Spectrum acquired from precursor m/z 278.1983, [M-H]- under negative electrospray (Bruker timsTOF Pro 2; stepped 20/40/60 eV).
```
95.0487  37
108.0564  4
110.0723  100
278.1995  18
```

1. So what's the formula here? C14H25N5O
2. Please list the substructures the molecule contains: tertiary amine, urea, pyrrolidine, pyrazole
3. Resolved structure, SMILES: CCC(CNC(=O)Nc1cc(C)nn1C)N1CCCC1
4. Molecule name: 3-(1,3-dimethyl-1H-pyrazol-5-yl)-1-[2-(pyrrolidin-1-yl)butyl]urea
